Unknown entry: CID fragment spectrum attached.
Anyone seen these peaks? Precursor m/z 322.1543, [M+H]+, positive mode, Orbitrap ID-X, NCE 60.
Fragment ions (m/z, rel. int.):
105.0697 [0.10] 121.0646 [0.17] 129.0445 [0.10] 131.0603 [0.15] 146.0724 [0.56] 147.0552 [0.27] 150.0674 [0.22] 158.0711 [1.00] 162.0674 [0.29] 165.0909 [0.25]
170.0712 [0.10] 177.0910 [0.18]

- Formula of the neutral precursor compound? C19H19N3O2
- Which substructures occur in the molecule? methoxy, benzene ring
- SMILES: COc1cc2c(cc1OC)CN(c1cnc3ccccc3n1)CC2
